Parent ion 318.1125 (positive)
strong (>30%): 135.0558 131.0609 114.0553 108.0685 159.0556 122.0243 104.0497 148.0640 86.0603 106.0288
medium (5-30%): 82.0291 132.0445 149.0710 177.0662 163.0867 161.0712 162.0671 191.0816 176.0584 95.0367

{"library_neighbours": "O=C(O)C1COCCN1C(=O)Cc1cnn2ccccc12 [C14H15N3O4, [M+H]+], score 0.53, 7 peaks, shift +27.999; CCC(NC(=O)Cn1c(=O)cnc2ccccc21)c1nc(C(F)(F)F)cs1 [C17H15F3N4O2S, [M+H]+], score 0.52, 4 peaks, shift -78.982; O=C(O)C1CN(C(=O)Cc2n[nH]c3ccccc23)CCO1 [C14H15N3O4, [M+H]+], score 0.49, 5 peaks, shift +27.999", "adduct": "[M+H]+", "formula": "C12H19N3O5S", "precursor_ion": "C12H20N3O5S+", "fragments": "159.0556 C9H7N2O+, 148.0640 C8H8N2O+, 131.0609 C8H7N2+, 114.0553 C5H8NO2+, 86.0603 C4H8NO+", "smiles": "CNS(=O)(=O)c1ccc(C(=O)NC(C)C(OC)OC)cn1", "instrument": "Bruker timsTOF Pro 2", "collision_energy": "40 eV", "ccs": "178.5"}
